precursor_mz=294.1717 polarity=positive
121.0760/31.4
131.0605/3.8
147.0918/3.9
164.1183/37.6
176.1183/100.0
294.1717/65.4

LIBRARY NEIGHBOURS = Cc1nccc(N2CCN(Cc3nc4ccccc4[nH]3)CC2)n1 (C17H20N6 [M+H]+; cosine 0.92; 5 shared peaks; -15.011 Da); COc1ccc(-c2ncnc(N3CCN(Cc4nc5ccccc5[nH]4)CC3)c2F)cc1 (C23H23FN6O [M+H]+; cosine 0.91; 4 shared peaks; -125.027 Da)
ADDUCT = [M+H]+
NEUTRAL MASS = 293.1640
CANDIDATE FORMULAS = C14H28FNS2 (-1.0 ppm), C17H19N5 (+1.3 ppm), C13H24FNO5 (+2.0 ppm), C9H23N7O2S (+3.5 ppm), C16H24ClN3 (-5.0 ppm); 7 CHNOPSFCl formulas within 5 ppm
FORMULA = C17H19N5
CLASS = Diazinanes / Piperazines
SMILES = c1ccnc(N2CCN(Cc3nc4ccccc4[nH]3)CC2)c1
INSTRUMENT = Orbitrap ID-X
COLLISION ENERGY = 20% (normalized)
